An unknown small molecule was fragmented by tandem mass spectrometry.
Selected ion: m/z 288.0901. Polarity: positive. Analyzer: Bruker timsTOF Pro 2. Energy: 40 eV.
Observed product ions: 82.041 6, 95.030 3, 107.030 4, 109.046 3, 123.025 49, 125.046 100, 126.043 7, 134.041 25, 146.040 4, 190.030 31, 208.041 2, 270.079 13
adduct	[M+H]+
formula	C13H10FN5O2
smiles	N(C(=O)c1cc(-c2ccccc2F)on1)c1n[nH]c(C)n1
